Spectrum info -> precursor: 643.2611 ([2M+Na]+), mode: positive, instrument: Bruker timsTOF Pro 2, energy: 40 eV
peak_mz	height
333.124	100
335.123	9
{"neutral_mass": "310.1351", "formula": "C15H22N2O3S", "fragments": "333.124 C15H22N2NaO3S+"}
